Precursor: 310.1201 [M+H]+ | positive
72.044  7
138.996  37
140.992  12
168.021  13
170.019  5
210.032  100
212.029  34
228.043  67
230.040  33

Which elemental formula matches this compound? C16H20ClNO3
Putative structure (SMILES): O=C(CCNC(=O)c1ccc(Cl)cc1)OC1CCCCC1
Identified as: cyclohexyl 3-[(4-chlorophenyl)formamido]propanoate
MS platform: Bruker timsTOF Pro 2
Energy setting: 20 eV
Collision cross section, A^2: 179.6
